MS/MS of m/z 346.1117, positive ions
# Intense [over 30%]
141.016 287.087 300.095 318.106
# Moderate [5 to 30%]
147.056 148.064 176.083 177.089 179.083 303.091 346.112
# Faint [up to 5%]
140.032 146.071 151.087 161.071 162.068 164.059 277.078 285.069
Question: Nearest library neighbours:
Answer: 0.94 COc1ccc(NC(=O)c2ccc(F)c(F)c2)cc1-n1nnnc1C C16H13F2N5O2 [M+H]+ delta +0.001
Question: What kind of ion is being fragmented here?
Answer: [M+H]+
Question: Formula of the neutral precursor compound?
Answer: C16H13F2N5O2
Question: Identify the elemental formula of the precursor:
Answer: C16H14F2N5O2+
Question: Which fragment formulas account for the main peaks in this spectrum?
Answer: 141.016 C7H3F2O+
Question: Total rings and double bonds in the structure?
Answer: 12
Question: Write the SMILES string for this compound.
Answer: COc1ccc(NC(=O)c2ccc(F)cc2F)cc1-n1nnnc1C
Question: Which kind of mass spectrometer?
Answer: Bruker timsTOF Pro 2
Question: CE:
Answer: 20 eV
Question: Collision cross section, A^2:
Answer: 183.9
